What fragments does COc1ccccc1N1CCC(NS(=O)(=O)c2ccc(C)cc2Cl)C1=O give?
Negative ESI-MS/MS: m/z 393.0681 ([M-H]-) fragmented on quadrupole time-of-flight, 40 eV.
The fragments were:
dominant, 30-100%: [155.0170 [C7H7O2S-]; 194.0279 [C9H8NO2S-]; 230.0062]
intermediate, 5-30%: [63.9638 [O2S-]; 77.9660 [NO2S-]; 91.0552 [C7H7-]; 98.9319; 130.0652 [C9H8N-]; 188.9790 [C7H6ClO2S-]; 189.9804; 222.0248 [C10H8NO3S-]; 393.0664 [C18H18ClN2O4S-]]
